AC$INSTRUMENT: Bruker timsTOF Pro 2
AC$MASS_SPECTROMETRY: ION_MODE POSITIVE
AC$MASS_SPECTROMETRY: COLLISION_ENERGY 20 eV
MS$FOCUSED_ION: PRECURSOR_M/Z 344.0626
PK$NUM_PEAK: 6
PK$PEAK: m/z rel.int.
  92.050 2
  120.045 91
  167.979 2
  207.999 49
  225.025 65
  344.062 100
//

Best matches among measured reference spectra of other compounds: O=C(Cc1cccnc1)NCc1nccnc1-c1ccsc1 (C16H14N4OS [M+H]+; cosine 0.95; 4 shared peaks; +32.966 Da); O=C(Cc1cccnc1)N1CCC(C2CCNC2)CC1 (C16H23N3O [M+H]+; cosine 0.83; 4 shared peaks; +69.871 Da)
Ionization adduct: [M+H]+
From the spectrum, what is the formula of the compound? C17H14ClN3OS
Identify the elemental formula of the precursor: C17H15ClN3OS+
Label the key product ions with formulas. 225.025 C10H10ClN2S+; 207.999 C10H7ClNS+; 120.045 C7H6NO+
Anyone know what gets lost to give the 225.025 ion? C7H5NO
What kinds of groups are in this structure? amide, benzene ring, pyridine, thiazole, aryl chloride
Identify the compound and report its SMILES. O=C(Cc1cccnc1)NCc1nc(-c2ccc(Cl)cc2)cs1
